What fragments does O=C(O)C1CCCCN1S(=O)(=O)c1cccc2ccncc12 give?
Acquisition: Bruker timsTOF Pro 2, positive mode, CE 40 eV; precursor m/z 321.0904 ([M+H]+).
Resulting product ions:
strong (>30%): 129.058 128.050
medium (5-30%): 275.086 210.023 84.081 146.061 192.012 321.091 194.028
weak (<5%): 156.056 82.066 293.096 103.054
Ion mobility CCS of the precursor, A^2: 168.7
